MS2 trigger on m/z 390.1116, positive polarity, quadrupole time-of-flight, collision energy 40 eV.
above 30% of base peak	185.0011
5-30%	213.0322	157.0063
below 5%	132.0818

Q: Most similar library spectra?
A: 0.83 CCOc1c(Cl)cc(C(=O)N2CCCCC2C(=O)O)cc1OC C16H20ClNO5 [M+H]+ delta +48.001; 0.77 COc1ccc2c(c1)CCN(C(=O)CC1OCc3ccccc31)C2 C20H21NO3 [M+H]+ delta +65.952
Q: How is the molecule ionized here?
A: [M+H]+
Q: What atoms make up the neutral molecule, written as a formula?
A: C20H20ClNO5
Q: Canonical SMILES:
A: CCOc1c(Cl)cc(C(=O)NC2(C(=O)O)Cc3ccccc3C2)cc1OC
Q: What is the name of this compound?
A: 2-(3-chloro-4-ethoxy-5-methoxybenzamido)-2,3-dihydro-1H-indene-2-carboxylic acid
